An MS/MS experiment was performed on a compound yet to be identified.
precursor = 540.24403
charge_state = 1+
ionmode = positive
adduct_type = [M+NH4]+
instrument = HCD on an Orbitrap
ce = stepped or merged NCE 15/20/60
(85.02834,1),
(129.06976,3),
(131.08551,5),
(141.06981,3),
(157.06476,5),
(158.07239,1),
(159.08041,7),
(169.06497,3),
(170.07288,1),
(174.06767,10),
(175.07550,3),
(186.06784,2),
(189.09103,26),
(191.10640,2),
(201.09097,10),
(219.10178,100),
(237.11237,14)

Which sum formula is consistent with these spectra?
C26H34O11
Suggested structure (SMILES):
COc1cc(C2c3cc(O)c(OC)cc3CC(COC3OC(CO)C(O)C(O)C3O)C2CO)ccc1O
